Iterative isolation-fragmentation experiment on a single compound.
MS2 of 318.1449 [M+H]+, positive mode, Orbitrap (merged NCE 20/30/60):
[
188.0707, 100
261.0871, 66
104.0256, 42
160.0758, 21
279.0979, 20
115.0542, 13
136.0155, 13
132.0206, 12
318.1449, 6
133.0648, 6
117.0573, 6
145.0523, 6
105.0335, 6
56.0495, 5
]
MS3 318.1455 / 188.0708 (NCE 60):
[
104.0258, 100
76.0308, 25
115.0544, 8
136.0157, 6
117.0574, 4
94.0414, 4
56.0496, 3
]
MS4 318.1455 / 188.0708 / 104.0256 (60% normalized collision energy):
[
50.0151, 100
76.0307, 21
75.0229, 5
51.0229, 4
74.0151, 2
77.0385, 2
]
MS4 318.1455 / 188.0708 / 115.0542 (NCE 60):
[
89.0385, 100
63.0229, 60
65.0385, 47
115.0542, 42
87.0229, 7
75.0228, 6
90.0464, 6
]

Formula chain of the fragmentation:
C16H20N3O4+, minus C5H10N2O2 gives C11H10NO2+, minus C4H6NO gives C7H4O+
Q: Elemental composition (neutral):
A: C16H19N3O4
Q: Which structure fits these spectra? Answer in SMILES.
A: NC(=O)C1CN(C(=O)c2ccc(C(=O)NC3CC3)cc2)CCO1
Q: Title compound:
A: 4-[4-(cyclopropylcarbamoyl)benzoyl]morpholine-2-carboxamide
